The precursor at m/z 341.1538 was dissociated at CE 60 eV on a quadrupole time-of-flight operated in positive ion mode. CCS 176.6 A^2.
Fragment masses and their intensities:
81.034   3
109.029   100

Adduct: [M+H]+
Formula: C16H24N2O4S
Fragments: 109.029 C6H5O2+
Smiles: Cc1ccoc1C(=O)N1CCC(S(=O)(=O)N2CCCCC2)CC1
Name: 1-(3-methylfuran-2-carbonyl)-4-(piperidine-1-sulfonyl)piperidine
